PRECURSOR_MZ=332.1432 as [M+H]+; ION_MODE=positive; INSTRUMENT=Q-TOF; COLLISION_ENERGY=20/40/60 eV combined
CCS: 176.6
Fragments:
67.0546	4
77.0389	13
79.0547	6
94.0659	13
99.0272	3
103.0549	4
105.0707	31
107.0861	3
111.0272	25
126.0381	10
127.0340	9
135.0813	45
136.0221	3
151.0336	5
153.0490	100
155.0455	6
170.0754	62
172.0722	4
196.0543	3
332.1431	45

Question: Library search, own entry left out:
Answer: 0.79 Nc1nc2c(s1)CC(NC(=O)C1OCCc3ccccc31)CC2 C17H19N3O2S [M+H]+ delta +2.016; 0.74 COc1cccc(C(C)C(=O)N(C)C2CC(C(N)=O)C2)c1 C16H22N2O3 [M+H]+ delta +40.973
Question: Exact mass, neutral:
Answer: 331.1354
Question: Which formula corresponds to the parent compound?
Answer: C17H21N3O2S
Question: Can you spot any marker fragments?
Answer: 77.0389 = phenyl
Question: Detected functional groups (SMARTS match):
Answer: amide; methoxy; benzene ring; thiazole
Question: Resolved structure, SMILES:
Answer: COc1ccc(C)cc1CC(=O)NC1CCc2nc(N)sc2C1
